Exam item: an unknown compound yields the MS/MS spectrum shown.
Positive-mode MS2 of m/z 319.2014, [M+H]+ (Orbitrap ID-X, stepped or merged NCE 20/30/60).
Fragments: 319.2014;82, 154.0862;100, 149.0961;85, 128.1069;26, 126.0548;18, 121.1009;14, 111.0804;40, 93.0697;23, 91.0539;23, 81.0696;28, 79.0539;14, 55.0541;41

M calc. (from [M+H]+): 319.2014 - 1.0073 = 318.1941 Da
Within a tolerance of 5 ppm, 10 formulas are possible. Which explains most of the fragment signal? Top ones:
C18H26N2O3 -0.7 ppm, 100%
C12H27N6O2P +2.6 ppm, 100%
C11H26N8OS -2.8 ppm, 71%
C11H23FN8O2 +4.2 ppm, 100%
C15H27FN2O4 -4.3 ppm, 74%
Tied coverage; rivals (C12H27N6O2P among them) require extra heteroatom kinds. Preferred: C18H26N2O3, -0.7 ppm, RDBE 7.
Fragment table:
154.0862 C8H12NO2+, loss of C10H15NO
149.0961 C10H13O+, loss of C8H14N2O2
111.0804 C7H11O+, loss of C11H16N2O2
81.0696 C6H9+, loss of C12H18N2O3
55.0541 C4H7+, loss of C14H20N2O3
This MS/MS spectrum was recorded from Cc1cc(CCNC(=O)N2CCC3(CCOC3)C2)cc(C)c1O, which has the formula C18H26N2O3.
